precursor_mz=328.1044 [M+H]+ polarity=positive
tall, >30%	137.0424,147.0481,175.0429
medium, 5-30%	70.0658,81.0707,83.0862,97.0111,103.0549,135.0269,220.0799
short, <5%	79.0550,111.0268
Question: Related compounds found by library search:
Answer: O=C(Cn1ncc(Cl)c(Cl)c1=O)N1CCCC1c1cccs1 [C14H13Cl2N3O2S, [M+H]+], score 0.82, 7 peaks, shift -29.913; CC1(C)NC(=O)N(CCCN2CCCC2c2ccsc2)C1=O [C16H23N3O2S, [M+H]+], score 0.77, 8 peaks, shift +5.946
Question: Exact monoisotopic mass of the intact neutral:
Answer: 327.0963
Question: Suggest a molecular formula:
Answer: C15H21NO3S2
Question: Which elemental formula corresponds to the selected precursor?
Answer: C15H22NO3S2+
Question: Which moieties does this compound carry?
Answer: amide, sulfone, pyrrolidine, thiophene
Question: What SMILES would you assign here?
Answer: C1CCC(CC(=O)N2CCCC2c2cccs2)CS1(=O)=O
Question: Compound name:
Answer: 3-{2-oxo-2-[2-(thiophen-2-yl)pyrrolidin-1-yl]ethyl}-1lambda6-thiane-1,1-dione
Question: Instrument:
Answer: Bruker timsTOF Pro 2
Question: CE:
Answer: 40 eV
Question: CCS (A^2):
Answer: 169.2
